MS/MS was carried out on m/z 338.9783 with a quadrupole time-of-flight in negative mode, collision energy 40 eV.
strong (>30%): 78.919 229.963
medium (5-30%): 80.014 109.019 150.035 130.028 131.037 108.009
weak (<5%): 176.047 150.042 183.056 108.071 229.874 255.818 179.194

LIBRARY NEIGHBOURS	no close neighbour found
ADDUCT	[M-H]-
FORMULA	C13H10BrFN2O3
SMILES	O=C(Cc1ccon1)N1CCOc2cc(F)c(Br)cc21
